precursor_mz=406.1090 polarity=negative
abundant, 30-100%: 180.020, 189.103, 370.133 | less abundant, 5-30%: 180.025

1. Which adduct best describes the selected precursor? [M+Cl]-
2. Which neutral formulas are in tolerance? C12H23ClF5N3O2 (-0.8 ppm), C20H22ClN3O2 (-1.2 ppm), C12H27Cl2N7S (-8.0 ppm), C12H25N3O8S (+9.1 ppm), C16H28Cl2FNO3 (-9.2 ppm); 77 CHNOPSFCl formulas within 10 ppm
3. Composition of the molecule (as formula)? C20H22ClN3O2
4. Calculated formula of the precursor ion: C20H22Cl2N3O2-
5. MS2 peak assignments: 370.133 C20H21ClN3O2-, 189.103 C11H13N2O-
6. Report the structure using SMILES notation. O=C(CCN1CCCC1C(=O)Nc1ccccc1)Nc1cccc(Cl)c1
7. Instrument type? Bruker timsTOF Pro 2
8. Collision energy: 20 eV
9. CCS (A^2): 198.2
